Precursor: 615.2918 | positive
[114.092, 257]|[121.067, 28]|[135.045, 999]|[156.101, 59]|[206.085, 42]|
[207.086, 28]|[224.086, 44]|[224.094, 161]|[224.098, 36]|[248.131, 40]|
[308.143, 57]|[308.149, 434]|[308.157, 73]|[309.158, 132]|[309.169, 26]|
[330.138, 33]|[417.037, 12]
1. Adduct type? [2M+H]+
2. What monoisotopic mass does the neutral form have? 307.1420
3. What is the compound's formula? C16H21NO5
4. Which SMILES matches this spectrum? COc1cccc(C(=O)N(CCC(=O)O)C2CCOCC2)c1
5. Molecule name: 3-[1-(3-methoxyphenyl)-N-(oxan-4-yl)formamido]propanoic acid
6. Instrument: Bruker timsTOF Pro 2
7. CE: 40 eV
8. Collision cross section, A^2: 240.1
